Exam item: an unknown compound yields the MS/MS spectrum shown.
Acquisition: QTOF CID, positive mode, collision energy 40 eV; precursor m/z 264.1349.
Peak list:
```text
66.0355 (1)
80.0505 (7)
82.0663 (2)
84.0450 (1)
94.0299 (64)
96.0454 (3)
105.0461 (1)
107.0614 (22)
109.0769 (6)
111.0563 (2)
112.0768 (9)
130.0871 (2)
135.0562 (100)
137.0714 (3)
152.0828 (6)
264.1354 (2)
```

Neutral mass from [M+H]+: 264.1349 - 1.0073 = 263.1276 Da.
Entry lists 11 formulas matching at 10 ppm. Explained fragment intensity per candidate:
C10H18FN3O4 -1.9 ppm, 14%
C13H17N3O3 +2.4 ppm, 99%
C11H19F2N3S +3.2 ppm, 16%
C7H18N7O2P +6.3 ppm, 56%
C11H14FN7 -7.0 ppm, 21%
C13H17N3O3 accounts for the largest share of fragment intensity and is selected (+2.4 ppm, RDBE 7).
Key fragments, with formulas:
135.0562 C7H7N2O+, loss of C6H11NO2
112.0768 C6H10NO+, loss of C7H8N2O2
107.0614 C6H7N2+, loss of C7H11NO3
94.0299 C5H4NO+, loss of C8H14N2O2
80.0505 C5H6N+, loss of C8H12N2O3
ID: Cc1ncc(C(=O)NC2CCC(C(=O)O)C2)c(C)n1  FORMULA: C13H17N3O3
